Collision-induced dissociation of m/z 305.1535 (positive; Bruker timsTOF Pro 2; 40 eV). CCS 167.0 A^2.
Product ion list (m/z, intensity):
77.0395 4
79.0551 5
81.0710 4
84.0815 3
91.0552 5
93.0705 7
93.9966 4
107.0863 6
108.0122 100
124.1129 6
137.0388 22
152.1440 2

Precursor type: [M+H]+
MolecularFormula: C13H24N2O4S
Key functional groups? carboxylic acid; sulfonamide
Deduced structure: CN(C)S(=O)(=O)NC(C(=O)O)C(C1CCC1)C1CCC1
